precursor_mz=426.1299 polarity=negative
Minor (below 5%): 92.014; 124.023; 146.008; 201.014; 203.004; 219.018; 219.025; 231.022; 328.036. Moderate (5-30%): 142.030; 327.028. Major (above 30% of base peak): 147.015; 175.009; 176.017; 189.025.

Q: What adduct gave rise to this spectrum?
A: [M-H]-
Q: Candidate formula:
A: C22H25N3O2S2
Q: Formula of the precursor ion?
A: C22H24N3O2S2-
Q: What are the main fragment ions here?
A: 327.028 C16H11N2O2S2-; 231.022 C11H7N2O2S-; 189.025 C10H7NOS-; 176.017 C9H6NOS-; 175.009 C9H5NOS-; 147.015 C8H5NS-
Q: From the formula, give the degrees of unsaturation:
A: 12
Q: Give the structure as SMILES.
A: CC1CCN(C(CNC(=O)c2ccc(-c3cccs3)[nH]c2=O)c2cccs2)CC1
Q: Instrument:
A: Bruker timsTOF Pro 2
Q: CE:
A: 60 eV
Q: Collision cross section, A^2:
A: 209.3
